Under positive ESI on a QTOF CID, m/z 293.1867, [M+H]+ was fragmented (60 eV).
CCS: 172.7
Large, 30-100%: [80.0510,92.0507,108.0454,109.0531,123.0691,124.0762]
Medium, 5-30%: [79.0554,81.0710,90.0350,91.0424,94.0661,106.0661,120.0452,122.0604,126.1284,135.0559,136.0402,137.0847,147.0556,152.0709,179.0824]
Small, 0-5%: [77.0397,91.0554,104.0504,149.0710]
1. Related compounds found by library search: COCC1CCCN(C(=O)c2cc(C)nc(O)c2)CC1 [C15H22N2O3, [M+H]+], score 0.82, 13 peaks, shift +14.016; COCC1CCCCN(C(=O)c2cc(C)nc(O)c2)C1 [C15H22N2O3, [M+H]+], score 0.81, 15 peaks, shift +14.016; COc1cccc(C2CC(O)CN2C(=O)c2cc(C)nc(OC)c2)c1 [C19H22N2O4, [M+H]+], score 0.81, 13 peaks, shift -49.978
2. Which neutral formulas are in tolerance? C16H24N2O3 (+2.5 ppm), C15H29ClO3 (-3.8 ppm), C11H25ClN6O (+5.4 ppm); 14 CHNOPSFCl formulas within 10 ppm
3. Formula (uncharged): C16H24N2O3
4. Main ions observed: 124.0762 C7H10NO+, 123.0691 C7H9NO+, 92.0507 C6H6N+
5. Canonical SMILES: COc1cc(C(=O)N2CCC(O)CC(C)(C)C2)cc(C)n1
